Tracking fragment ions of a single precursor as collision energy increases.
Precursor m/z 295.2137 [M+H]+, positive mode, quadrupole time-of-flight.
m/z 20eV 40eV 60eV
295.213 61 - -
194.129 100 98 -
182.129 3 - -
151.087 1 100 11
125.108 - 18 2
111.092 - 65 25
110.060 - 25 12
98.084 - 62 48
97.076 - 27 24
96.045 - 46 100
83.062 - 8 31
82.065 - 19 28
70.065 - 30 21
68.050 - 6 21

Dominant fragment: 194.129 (C10H16N3O+) at low energy, 96.045 (C5H6NO+) at high energy.
Question: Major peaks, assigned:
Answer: 194.129 C10H16N3O+; 151.087 C8H11N2O+; 125.108 C7H13N2+; 111.092 C6H11N2+; 110.060 C6H8NO+; 98.084 C5H10N2+; 97.076 C5H9N2+; 96.045 C5H6NO+
Question: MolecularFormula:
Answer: C15H26N4O2
Question: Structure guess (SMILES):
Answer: Cc1cc(CN2CCN(CCC(=O)NC(C)C)CC2)on1
